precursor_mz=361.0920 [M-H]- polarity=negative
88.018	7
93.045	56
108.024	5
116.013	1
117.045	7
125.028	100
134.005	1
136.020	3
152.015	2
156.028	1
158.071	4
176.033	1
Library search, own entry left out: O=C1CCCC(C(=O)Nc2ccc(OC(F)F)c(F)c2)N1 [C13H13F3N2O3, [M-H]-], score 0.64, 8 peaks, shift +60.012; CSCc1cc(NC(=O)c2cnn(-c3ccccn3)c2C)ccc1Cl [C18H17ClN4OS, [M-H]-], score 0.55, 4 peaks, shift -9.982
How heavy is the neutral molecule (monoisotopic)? 362.0991
Candidate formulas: C17H13F3N4O2 (+0.6 ppm), C13H21F3O6S (-5.0 ppm), C10H19FN2O11 (+5.5 ppm), C13H9F3N10 (+8.0 ppm); 119 CHNOPSFCl formulas within 10 ppm
What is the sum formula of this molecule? C17H13F3N4O2
Record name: N-[4-(difluoromethoxy)-3-fluorophenyl]-5-methyl-1-(pyridin-2-yl)-1H-pyrazole-4-carboxamide
Best-matching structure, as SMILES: Cc1c(C(=O)Nc2ccc(OC(F)F)c(F)c2)cnn1-c1ccccn1
MS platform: Bruker timsTOF Pro 2
Energy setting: 60 eV
Collision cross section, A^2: 183.9
